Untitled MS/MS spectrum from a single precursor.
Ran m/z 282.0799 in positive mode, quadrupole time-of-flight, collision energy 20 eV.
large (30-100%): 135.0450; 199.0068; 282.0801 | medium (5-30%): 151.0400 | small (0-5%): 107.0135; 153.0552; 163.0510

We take [M+H-H2O]+, so the intact neutral weighs 282.0799 + 17.0033 = 299.0832 Da.
Formula: C13H17NO5S, +1.5 ppm, RDBE 6 (one of 39 candidates at 10 ppm).
Identify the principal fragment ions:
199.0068 C8H7O4S+, loss of C5H9N
135.0450 C8H7O2+, loss of C5H9NO2S
Interpreted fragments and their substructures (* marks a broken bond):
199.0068 *S(=O)(=O)c1ccc2c(c1)OCCO2
135.0450 *c1ccc2c(c1)OCCO2
On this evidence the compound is N-[1-(hydroxymethyl)cyclopropyl]-N-methyl-2,3-dihydro-1,4-benzodioxine-6-sulfonamide (C13H17NO5S), SMILES CN(C1(CO)CC1)S(=O)(=O)c1ccc2c(c1)OCCO2.
